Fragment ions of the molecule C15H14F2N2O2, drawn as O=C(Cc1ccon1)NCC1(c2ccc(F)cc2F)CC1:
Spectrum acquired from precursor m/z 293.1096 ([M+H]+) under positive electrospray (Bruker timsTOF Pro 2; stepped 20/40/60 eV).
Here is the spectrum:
peak_mz = [127.039,167.068,184.094,139.037,110.025,119.030,152.044,82.030,99.024,147.062,293.110,151.036,101.020,107.030,146.053,147.036,165.053]
rel_int = [100,56,23,21,19,11,4,4,4,4,3,3,3,3,2,2,2]
